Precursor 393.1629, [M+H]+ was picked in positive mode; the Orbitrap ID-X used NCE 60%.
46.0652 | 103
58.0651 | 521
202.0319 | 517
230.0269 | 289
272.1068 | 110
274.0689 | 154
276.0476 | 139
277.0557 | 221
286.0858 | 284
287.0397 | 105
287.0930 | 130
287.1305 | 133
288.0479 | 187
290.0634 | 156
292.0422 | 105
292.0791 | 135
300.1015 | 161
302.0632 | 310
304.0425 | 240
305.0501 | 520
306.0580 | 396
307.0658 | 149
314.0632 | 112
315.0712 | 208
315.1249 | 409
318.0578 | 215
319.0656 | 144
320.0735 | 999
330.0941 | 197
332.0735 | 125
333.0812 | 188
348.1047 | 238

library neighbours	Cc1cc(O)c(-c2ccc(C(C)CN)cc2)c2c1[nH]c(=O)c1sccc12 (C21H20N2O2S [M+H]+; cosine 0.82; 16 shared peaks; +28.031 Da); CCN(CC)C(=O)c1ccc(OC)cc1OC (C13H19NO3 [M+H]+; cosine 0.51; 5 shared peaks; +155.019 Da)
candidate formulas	C13H22F2N8O2S (+0.4 ppm), C23H24N2O2S (-0.6 ppm), C13H30FN2O6PS (+2.6 ppm), C12H27ClF2N6O2S (-4.2 ppm), C15H23ClF2N6O2 (+4.4 ppm); 61 CHNOPSFCl formulas within 5 ppm
formula	C23H24N2O2S
diagnostic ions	58.0651 = dimethyliminium
smiles	Cc1cc(O)c(-c2ccc(C(C)CN(C)C)cc2)c2c1[nH]c(=O)c1sccc12
